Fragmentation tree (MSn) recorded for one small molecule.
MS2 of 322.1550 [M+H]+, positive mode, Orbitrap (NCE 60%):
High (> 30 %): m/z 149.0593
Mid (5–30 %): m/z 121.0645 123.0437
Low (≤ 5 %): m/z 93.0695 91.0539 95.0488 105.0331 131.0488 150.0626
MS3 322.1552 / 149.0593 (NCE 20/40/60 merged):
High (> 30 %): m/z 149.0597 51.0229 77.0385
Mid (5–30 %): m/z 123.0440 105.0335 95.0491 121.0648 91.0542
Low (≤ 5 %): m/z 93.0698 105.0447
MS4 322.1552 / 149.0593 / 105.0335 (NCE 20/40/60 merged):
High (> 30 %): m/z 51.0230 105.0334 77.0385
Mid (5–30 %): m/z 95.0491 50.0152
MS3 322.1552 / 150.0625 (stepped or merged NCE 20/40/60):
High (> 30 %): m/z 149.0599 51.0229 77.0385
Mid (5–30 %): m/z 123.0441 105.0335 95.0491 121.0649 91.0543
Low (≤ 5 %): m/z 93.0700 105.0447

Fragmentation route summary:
C19H20N3O2+, minus C10H11N3 gives C9H9O2+, minus C2H4O gives C7H5O+
Formula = C19H19N3O2
Smiles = c1ccc2c(c1)ncn2C1CN(Cc2ccc3c(c2)OCCO3)C1
